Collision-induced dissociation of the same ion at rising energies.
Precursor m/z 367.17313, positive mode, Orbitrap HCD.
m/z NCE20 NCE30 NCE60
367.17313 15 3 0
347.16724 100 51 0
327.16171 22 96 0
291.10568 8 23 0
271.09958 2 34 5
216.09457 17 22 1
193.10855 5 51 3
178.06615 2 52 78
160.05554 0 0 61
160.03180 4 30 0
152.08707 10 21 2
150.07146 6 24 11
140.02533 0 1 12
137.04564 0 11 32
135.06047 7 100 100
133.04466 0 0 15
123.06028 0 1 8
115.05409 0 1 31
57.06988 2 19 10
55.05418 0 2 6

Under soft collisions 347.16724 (C18H21F2N4O+) leads; under hard collisions 135.06047 (C9H8F+) leads.
adduct	[M+H]+
formula	C18H21F3N4O
smiles	c1nn(CC(C)C)c(C(F)F)c1NC(=O)N1CCc2cc(F)ccc2C1
